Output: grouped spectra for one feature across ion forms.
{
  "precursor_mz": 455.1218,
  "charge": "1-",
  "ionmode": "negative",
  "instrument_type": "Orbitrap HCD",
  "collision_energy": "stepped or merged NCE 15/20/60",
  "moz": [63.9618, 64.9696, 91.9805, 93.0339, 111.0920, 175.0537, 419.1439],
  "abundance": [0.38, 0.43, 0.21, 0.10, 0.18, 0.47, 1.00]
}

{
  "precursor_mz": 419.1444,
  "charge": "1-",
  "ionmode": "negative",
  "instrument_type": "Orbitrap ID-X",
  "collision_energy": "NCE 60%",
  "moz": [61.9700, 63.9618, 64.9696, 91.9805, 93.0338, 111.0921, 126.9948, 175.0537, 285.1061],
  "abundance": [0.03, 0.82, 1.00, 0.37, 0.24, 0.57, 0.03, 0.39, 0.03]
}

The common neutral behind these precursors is 420.1524 from 455.1218 as [M+Cl]-, 420.1517 from 419.1444 as [M-H]-.
Formula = C21H25FN2O4S
Fragments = from the [M+Cl]- precursor, 419.1439 C21H24FN2O4S-, 91.9805 CH2NO2S-, 64.9696 HO2S-, 63.9618 O2S-
Smiles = O=C(COc1ccccc1)N1CCC(CNS(=O)(=O)Cc2cccc(F)c2)CC1
